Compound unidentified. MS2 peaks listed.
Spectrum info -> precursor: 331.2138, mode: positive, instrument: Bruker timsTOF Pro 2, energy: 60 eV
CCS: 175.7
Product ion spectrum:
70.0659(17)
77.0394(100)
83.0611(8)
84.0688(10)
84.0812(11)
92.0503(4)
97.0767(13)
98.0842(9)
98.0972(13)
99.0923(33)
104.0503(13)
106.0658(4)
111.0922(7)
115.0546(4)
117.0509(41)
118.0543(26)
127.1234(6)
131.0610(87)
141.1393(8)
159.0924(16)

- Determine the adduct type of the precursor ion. [M+H]+
- Molecular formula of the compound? C18H26N4O2
- Substructure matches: tertiary amine; benzene ring; piperazine
- Inferred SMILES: CC(C)N1CCN(CCCn2c(-c3ccccc3)noc2=O)CC1
